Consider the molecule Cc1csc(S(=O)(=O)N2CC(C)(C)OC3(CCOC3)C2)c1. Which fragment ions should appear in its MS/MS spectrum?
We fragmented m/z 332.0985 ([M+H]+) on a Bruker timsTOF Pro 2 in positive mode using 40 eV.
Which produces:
Peak m/z	rel_int	label
83.049	6	C5H7O+
84.081	100	C5H10N+
111.027	4
128.072	3	C6H10NO2+
144.978	18	C5H5OS2+
146.973	2
171.126	15	C9H17NO2+
Ion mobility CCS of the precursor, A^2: 173.9
